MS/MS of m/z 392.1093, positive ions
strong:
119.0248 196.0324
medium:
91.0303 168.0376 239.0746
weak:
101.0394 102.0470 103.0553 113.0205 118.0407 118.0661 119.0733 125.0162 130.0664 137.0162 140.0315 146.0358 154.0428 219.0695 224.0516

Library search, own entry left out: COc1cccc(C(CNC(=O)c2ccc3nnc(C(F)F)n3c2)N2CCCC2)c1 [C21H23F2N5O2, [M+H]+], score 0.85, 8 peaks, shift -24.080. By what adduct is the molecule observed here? [M+H]+. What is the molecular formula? C18H16ClF2N5O. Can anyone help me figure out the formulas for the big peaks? 168.0376 C7H4F2N3+. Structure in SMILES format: O=C(c1ccc2nnc(C(F)F)n2c1)N1CCNC(c2ccccc2Cl)C1. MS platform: Bruker timsTOF Pro 2. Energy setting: 60 eV. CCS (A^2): 194.9.
